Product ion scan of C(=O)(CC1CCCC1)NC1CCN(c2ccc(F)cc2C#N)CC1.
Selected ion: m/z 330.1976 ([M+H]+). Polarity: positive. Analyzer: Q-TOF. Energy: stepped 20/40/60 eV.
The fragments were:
<pre>
• 83.086;38 "C6H11+"
• 111.081;9 "C7H11O+"
• 147.036;9 "C8H4FN2+"
• 149.052;14 "C8H6FN2+"
• 186.072;13 "C12H9FN+"
• 203.099;90 "C12H12FN2+"
• 220.125;100 "C12H15FN3+"
• 330.198;73 "C19H25FN3O+"
</pre>
